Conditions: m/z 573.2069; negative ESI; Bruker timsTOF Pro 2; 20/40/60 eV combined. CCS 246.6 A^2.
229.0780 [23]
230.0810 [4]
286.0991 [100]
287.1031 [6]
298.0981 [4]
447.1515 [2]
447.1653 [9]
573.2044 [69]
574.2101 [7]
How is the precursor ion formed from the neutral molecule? [2M-H]-. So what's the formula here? C15H14FN3O2. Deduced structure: CNC(=O)c1cnc(C=Cc2ccc(F)c(C)c2)[nH]c1=O.
